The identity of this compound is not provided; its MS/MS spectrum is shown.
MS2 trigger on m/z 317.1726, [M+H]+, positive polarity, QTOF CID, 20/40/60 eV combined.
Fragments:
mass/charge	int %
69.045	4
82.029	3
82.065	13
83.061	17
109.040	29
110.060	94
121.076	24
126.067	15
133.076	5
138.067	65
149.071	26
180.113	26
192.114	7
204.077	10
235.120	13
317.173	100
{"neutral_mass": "316.1648", "precursor_ion": "C15H21N6O2+", "fragments": "138.067 C6H8N3O+, 110.060 C6H8NO+, 109.040 C5H5N2O+", "formula": "C15H20N6O2", "rdbe": "9", "groups": "lactam, methoxy, aniline nitrogen, imidazole, pyrimidine", "smiles": "COc1ccnc(NCC2CC(=O)N(C)C2c2nccn2C)n1"}
